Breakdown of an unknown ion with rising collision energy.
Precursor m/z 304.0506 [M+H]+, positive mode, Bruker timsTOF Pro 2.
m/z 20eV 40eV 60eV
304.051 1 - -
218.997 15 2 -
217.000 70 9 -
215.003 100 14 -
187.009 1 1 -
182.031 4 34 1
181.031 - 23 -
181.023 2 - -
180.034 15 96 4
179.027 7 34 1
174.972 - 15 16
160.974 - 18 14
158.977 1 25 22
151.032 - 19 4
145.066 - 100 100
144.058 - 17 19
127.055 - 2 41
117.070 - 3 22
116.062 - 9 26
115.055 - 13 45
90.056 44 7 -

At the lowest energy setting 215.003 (C10H9Cl2O+) is the base peak; at the highest, 145.066 (C10H9O+) is.
{"formula": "C13H15Cl2NO3", "name": "N-(8,9-dichloro-2,3,4,5-tetrahydro-1-benzoxepin-5-yl)-2-methoxyacetamide", "smiles": "COCC(=O)NC1CCCOc2c1ccc(Cl)c2Cl"}
